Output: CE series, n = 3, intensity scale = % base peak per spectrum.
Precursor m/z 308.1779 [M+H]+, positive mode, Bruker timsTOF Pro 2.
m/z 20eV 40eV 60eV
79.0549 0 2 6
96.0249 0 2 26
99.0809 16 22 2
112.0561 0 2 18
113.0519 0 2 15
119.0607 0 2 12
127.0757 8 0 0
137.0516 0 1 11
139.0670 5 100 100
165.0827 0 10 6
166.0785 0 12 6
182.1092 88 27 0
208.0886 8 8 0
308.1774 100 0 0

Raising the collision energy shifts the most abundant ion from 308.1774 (C16H23FN3O2+) to 139.0670 (C7H8FN2+).
FRAGMENTS	182.1092 C9H13FN3+, 166.0785 C8H9FN3+, 139.0670 C7H8FN2+, 137.0516 C7H6FN2+, 119.0607 C7H7N2+, 113.0519 C5H6FN2+, 99.0809 C6H11O+, 96.0249 C5H3FN+
FORMULA	C16H22FN3O2
SMILES	CC1OCCCC1C(=O)N1CCN(c2ncccc2F)CC1
NAME	1-(3-fluoropyridin-2-yl)-4-(2-methyloxane-3-carbonyl)piperazine
